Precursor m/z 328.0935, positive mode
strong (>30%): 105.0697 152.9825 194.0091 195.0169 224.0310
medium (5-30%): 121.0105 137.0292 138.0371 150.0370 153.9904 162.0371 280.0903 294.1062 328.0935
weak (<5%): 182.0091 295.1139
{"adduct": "[M+H]+", "candidate_formulas": "C17H17N3S2 (-0.5 ppm), C17H9N7O (-1.9 ppm), C13H17ClF3NO3 (+4.0 ppm); 33 CHNOPSFCl formulas within 5 ppm", "formula": "C17H17N3S2", "fragments": "224.0310 C9H10N3S2+; 121.0105 C7H5S+; 105.0697 C8H9+", "smiles": "Cc1nc(C)c(-c2ccc(SCc3ccccc3C)nn2)s1", "instrument": "Orbitrap ID-X", "collision_energy": "NCE 45%"}
